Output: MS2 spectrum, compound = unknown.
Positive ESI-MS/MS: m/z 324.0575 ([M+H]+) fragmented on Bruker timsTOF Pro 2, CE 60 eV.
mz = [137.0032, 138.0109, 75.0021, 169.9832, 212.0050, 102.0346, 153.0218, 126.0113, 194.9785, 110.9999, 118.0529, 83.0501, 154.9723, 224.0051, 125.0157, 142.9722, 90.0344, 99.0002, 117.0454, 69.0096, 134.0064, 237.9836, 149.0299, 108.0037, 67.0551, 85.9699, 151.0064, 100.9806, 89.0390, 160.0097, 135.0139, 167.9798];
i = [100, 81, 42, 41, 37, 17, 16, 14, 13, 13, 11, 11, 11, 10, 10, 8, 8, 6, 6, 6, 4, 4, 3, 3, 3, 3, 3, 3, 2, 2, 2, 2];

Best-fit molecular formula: C14H14ClN3O2S. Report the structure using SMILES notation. CC1CC(C(=O)Nc2nnc(-c3ccccc3Cl)s2)CO1.
